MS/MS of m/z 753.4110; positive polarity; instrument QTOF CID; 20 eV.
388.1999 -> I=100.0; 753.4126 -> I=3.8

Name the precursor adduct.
[2M+Na]+
Anyone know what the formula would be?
C22H27N3O2
Annotate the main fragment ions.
388.1999 C22H27N3NaO2+
